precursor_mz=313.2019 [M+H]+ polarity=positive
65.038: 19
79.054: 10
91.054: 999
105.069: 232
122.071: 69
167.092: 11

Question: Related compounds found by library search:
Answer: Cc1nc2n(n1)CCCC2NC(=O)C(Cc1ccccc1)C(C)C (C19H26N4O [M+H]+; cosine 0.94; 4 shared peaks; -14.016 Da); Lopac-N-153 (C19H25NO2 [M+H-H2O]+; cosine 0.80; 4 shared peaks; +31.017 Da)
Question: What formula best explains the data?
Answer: C18H24N4O
Question: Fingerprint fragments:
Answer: 91.054 = benzyl/tropylium
Question: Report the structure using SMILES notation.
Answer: CC(C)CC(NC(=O)C1CCn2ncnc2C1)c1ccccc1
Question: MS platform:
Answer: Orbitrap ID-X
Question: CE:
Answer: 60% (normalized)
